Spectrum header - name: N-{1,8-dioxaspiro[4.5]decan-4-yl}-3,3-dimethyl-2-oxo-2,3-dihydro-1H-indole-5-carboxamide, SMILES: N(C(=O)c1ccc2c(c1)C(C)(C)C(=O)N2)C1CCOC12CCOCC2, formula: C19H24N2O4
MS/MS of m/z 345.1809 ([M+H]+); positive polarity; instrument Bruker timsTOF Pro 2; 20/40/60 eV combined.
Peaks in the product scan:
strong (>30%): 188.0711 345.1814
medium (5-30%): 117.0578 132.0813 145.0526 160.0760 173.0481 205.0974
weak (<5%): 95.0860 97.0651 105.0701 123.0811 134.0963 140.1074 141.0915 162.0904
